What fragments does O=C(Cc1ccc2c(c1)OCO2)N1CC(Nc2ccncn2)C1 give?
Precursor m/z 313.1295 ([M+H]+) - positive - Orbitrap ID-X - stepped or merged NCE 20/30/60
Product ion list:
    m/z (Th)       Height        label
    134.0712          100      C7H8N3+
    313.1294           44  C16H17N4O3+
    107.0600           18      C6H7N2+
    151.0979           14     C7H11N4+
    135.0438           13      C8H7O2+
     80.0491           10       C5H6N+
     96.0555            9      C4H6N3+
     56.0494            8       C3H6N+
    108.0554            8      C5H6N3+
    122.0711            5      C6H8N3+
     95.0600            5      C5H7N2+
     81.0444            3      C4H5N2+
    106.0396            3      C5H4N3+
    152.0819            3
    133.0632            3      C7H7N3+
    180.0656            2    C9H10NO3+
